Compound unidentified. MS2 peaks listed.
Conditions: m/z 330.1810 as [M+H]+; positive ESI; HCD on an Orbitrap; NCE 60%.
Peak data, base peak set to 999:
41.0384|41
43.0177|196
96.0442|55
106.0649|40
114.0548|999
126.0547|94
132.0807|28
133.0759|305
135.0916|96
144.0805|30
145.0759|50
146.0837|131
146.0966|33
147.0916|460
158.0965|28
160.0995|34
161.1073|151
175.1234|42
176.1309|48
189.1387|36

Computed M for [M+H]+: 330.1810 - 1.0073 = 329.1737
We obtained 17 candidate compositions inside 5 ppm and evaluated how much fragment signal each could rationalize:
C18H23N3O3 -0.7 ppm, 100%
C12H24N7O2P +2.5 ppm, 100%
C11H20FN9O2 +4.0 ppm, 100%
C15H24FN3O4 -4.1 ppm, 96%
Tie-break: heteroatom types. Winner C18H23N3O3 (-0.7 ppm, RDBE 9); runner-up C12H24N7O2P needs more element kinds.
Fragment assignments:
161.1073 C10H13N2+, loss of C8H11NO3
147.0916 C9H11N2+, loss of C9H13NO3
133.0759 C8H9N2+, loss of C10H15NO3
114.0548 C5H8NO2+, loss of C13H16N2O
43.0177 C2H3O+, loss of C16H21N3O2
Annotation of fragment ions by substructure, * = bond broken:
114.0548 *OCc1cc(C)on1
Annotation: Cc1cc(COCC(=O)N2c3ccccc3N(C)CCC2C)no1, C18H23N3O3
Closely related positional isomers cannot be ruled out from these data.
